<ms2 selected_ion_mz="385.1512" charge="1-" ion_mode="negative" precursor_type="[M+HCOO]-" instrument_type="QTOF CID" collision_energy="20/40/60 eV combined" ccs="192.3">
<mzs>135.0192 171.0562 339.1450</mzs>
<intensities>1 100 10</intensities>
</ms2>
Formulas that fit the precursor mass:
C13H21ClN8O (+0.9 ppm), C14H25FO8 (-1.0 ppm), C18H20N4O3 (-1.6 ppm), C11H17FN10O2 (+2.9 ppm), C16H25N2O4P (-6.5 ppm); 51 CHNOPSFCl formulas within 10 ppm
Deduce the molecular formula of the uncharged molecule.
C18H20N4O3
Elemental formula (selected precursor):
C19H21N4O5-
Which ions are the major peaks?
339.1450 C18H19N4O3-, 171.0562 C10H7N2O-
Count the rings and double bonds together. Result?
11
Predicted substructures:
amide, benzene ring
Which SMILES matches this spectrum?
NC(=O)CN(C(=O)c1ccc(=O)n(-c2ccccc2)n1)C1CCCC1
State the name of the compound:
2-[N-cyclopentyl-1-(6-oxo-1-phenyl-1,6-dihydropyridazin-3-yl)formamido]acetamide
